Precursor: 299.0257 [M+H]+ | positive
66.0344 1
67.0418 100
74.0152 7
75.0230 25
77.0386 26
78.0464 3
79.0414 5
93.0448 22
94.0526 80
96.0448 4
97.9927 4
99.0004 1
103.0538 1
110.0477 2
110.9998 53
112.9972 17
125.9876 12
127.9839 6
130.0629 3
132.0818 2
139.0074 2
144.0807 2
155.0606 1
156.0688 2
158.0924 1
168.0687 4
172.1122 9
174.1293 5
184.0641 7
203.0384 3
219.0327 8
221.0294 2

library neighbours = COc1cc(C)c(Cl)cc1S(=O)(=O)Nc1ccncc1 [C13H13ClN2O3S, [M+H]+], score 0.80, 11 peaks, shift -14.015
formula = C12H11ClN2O3S
fragments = 110.9998 C6H4Cl+; 94.0526 C5H6N2+; 93.0448 C5H5N2+; 79.0414 C5H5N+; 77.0386 C6H5+; 75.0230 C6H3+; 74.0152 C6H2+
diagnostic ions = 77.0386 = phenyl
groups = methoxy; sulfonamide; benzene ring; pyridine; aryl chloride
smiles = COc1ccc(Cl)cc1S(=O)(=O)Nc1ccncc1
instrument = Bruker timsTOF Pro 2
collision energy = 60 eV
ccs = 166.2
